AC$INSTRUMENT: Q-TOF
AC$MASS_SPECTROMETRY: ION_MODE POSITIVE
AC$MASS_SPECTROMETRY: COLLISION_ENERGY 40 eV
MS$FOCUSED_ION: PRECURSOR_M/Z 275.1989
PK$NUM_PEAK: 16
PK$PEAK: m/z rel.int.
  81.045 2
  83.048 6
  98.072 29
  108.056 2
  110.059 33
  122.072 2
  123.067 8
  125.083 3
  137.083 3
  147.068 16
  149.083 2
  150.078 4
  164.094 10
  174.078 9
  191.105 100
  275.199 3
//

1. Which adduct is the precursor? [M+H]+
2. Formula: C14H22N6
3. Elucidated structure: Cc1cc(N)n(-c2cc(NC(C)C(C)(C)C)ncn2)n1
4. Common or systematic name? 6-(5-amino-3-methyl-1H-pyrazol-1-yl)-N-(3,3-dimethylbutan-2-yl)pyrimidin-4-amine
